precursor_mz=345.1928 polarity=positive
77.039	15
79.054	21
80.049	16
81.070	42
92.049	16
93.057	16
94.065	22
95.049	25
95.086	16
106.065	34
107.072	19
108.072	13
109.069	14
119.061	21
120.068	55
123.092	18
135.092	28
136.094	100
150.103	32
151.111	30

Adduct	[M+H]+
Formula	C18H24N4O3
Smiles	c1(CNC(=O)CN2C(=O)C3CCCCC3C2=O)ccnc(N(C)C)c1
Instrument	Bruker timsTOF Pro 2
Collision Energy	60 eV
Ccs	184.5
